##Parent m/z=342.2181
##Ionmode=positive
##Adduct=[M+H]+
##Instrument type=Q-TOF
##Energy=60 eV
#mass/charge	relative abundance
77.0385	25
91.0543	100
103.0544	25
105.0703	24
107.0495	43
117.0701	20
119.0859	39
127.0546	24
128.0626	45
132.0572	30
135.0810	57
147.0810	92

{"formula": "C20H27N3O2", "smiles": "CC(C)c1nc(C2CCCN(CCc3ccc4c(c3)CCO4)C2)no1"}
